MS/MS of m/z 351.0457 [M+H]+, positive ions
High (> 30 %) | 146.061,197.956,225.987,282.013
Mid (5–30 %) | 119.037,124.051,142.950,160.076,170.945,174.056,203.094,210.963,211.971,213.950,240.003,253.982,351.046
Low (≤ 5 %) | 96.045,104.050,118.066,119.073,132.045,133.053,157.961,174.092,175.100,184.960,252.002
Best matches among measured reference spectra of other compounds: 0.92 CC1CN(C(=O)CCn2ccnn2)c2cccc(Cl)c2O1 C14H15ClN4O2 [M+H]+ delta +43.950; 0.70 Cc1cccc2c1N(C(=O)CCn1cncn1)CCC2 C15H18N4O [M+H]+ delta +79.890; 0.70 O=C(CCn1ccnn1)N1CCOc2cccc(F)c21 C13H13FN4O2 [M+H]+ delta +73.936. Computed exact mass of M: 350.0378. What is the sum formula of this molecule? C14H15BrN4O2. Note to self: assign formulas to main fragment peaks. 282.013 C12H13BrNO2+; 225.987 C9H9BrNO+; 197.956 C7H5BrNO+. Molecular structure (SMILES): CC1CN(C(=O)CCn2ccnn2)c2cc(Br)ccc2O1. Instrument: Bruker timsTOF Pro 2. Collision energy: 20/40/60 eV combined. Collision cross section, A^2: 178.5.
